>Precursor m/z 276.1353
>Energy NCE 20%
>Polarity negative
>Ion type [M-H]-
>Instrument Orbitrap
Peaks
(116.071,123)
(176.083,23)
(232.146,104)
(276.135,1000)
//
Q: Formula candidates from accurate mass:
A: C14H19N3O3 (-0.2 ppm), C9H20ClN7O (+2.9 ppm), C8H20N7O2P (+3.5 ppm); 6 CHNOPSFCl formulas within 5 ppm
Q: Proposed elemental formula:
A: C14H19N3O3
Q: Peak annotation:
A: 232.146 C13H18N3O-, 116.071 C5H10NO2-
Q: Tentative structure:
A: c1ncc2c(n1)CCC(C(=O)NCCCCC(=O)O)C2
